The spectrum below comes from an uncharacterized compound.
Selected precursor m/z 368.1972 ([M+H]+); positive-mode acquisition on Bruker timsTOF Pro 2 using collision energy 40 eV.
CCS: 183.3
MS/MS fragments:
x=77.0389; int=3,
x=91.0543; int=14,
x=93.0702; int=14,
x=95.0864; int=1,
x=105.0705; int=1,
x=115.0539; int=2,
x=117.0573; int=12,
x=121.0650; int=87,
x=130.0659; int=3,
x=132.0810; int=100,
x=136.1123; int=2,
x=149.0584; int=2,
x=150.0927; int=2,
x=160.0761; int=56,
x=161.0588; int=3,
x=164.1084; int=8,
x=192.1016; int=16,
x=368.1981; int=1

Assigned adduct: [M+H]+. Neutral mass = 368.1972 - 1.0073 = 367.1899 Da.
Taking C21H25N3O3 from the 47 candidates at 10 ppm (+0.9 ppm error, RDBE 11).
Fragments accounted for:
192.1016 C11H14NO2+, loss of C10H12N2O
160.0761 C10H10NO+, loss of C11H16N2O2
132.0810 C9H10N+, loss of C12H16N2O3
121.0650 C8H9O+, loss of C13H17N3O2
91.0543 C7H7+, loss of C14H19N3O3; benzyl/tropylium
For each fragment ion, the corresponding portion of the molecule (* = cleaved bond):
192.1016 *Cc1cccc(OCC(=O)N(C)C)c1
160.0761 *C(=O)C1CCCc2cccnc21
132.0810 *C1CCCc2cccnc21
121.0650 *COc1cccc(C*)c1
With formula C21H25N3O3, the structure that explains the spectrum is CN(C)C(=O)COc1cccc(CNC(=O)C2CCCc3cccnc32)c1.
